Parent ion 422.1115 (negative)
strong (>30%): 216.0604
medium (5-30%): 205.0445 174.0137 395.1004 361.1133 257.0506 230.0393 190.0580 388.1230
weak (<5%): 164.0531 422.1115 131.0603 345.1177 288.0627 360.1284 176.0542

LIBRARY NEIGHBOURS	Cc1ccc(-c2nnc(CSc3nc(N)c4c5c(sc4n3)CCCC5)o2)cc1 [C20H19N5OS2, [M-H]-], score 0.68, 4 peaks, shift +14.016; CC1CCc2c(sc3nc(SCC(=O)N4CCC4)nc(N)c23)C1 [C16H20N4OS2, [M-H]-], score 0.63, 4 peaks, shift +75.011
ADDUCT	[M-H]-
FORMULA	C21H21N5OS2
SMILES	Cc1cccc2nc(CSc3nc(N)c4c5c(sc4n3)CC(C)CC5)cc(=O)n12
INSTRUMENT	Bruker timsTOF Pro 2
COLLISION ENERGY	40 eV
CCS	208.7
